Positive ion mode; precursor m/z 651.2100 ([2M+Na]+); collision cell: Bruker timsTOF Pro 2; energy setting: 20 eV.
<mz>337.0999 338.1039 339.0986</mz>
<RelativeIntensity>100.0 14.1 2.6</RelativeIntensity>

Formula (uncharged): C14H19FN2O3S
